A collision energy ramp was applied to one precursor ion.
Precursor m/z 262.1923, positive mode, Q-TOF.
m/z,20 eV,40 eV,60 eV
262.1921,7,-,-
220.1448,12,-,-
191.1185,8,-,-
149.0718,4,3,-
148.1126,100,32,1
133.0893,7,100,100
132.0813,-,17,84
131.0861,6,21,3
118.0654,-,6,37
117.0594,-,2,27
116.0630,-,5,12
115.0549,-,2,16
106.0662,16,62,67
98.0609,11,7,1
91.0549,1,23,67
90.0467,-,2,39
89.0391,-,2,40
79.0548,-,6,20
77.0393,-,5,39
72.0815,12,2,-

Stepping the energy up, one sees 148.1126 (C10H14N+) lose its lead to 133.0893 (C9H11N+).
ADDUCT	[M+H]+
FRAGMENTS	220.1448 C12H18N3O+, 148.1126 C10H14N+, 133.0893 C9H11N+, 132.0813 C9H10N+, 131.0861 C10H11+, 118.0654 C8H8N+, 117.0594 C8H7N+, 116.0630 C9H8+
FORMULA	C15H23N3O
NAME	3-methyl-3-(prop-2-en-1-yl)-1-({3-[(propan-2-yl)amino]phenyl}methyl)urea
SMILES	C(C=C)N(C)C(=O)NCc1cccc(NC(C)C)c1
